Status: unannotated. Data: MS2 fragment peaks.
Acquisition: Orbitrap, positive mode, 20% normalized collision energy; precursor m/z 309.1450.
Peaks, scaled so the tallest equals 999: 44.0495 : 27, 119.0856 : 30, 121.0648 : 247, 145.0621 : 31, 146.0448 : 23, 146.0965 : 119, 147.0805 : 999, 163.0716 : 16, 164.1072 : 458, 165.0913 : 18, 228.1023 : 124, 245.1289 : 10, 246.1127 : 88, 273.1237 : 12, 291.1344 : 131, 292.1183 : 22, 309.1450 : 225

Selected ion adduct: [M+H-H2O]+. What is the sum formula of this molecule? C15H22N2O6. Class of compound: Organic acids and derivatives > Carboxylic acids and derivatives > Amino acids, peptides, and analogues. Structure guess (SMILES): C12CC=CC(=O)C1(C(O)C(C)NC(=O)C(N)CC(O)C(=O)O)C2.
